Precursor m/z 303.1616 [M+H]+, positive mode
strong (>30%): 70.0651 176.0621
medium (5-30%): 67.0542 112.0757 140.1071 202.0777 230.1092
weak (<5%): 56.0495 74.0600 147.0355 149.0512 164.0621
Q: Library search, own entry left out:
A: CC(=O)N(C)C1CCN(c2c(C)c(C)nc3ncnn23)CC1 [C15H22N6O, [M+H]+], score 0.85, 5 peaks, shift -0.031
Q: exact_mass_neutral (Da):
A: 302.1543
Q: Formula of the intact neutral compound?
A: C16H19FN4O
Q: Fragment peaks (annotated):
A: 230.1092 C13H13FN3+; 202.0777 C11H9FN3+; 176.0621 C9H7FN3+; 147.0355 C8H4FN2+; 140.1071 C8H14NO+; 112.0757 C6H10NO+; 70.0651 C4H8N+; 67.0542 C5H7+
Q: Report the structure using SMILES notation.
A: n1cnc(N2CCC(N(C)C(C)=O)CC2)c2ccc(F)cc12
Q: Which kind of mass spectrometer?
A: Orbitrap ID-X
Q: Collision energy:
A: NCE 60
